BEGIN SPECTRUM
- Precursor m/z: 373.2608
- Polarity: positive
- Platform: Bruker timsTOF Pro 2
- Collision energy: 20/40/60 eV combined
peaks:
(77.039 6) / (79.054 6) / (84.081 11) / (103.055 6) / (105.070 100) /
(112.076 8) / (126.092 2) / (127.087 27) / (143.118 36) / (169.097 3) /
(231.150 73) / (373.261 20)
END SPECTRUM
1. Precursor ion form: [M+H]+
2. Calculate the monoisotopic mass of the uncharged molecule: 372.2525
3. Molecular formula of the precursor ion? C21H33N4O2+
4. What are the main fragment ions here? 231.150 C14H19N2O+; 143.118 C7H15N2O+; 105.070 C8H9+
5. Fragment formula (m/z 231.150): C14H19N2O+
6. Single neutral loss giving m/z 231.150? C7H14N2O
7. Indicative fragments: 84.081 = tetrahydropyridinium (piperidine type), 77.039 = phenyl
8. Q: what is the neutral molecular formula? C21H32N4O2
9. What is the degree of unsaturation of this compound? 8
10. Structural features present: amide; tertiary amine; urea; benzene ring; piperidine
11. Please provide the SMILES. N1(C(C)c2ccccc2)CCC(NC(=O)NC2CCCC2C(=O)NC)CC1
